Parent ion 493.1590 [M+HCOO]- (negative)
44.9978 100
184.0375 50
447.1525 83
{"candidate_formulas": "C23H23F3N2O4 (-0.4 ppm), C15H26Cl2N10O2 (-2.1 ppm), C21H23ClF2N6O (+4.0 ppm); 126 CHNOPSFCl formulas within 5 ppm", "formula": "C23H23F3N2O4", "neutral_losses": "CH2O2 (formic acid from the adduct) to 447.1525", "rdbe": "12", "groups": "amide; methoxy; benzene ring; indole; trifluoromethyl", "smiles": "COc1cc(C=CC(=O)NCCn2c(C(F)(F)F)cc3ccccc32)cc(OC)c1OC", "name": "TG6-10-1", "instrument": "Orbitrap ID-X", "collision_energy": "NCE 15"}
